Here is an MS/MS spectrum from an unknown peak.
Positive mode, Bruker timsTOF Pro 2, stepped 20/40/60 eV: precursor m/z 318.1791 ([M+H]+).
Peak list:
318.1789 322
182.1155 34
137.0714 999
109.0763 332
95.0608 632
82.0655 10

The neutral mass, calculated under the [M+H]+ assumption, is 318.1791 - 1.0073 = 317.1718 Da.
Formula: C15H22F3N3O, +1.0 ppm, RDBE 5 (one of 22 candidates at 10 ppm).
Given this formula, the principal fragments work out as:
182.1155 C8H15F3N+, loss of C7H8N2O
137.0714 C7H9N2O+, loss of C8H14F3N
109.0763 C6H9N2+, loss of C9H14F3NO
95.0608 C5H7N2+, loss of C10H16F3NO
Fragment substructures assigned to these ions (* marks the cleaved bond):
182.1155 *N(C)C1CCC(C(F)(F)F)CC1
137.0714 *C(=O)CCc1ccn(C)n1
109.0763 *CCc1ccn(C)n1
95.0608 *Cc1ccn(C)n1
Solution: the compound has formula C15H22F3N3O and SMILES CN(C(=O)CCc1ccn(C)n1)C1CCC(C(F)(F)F)CC1.
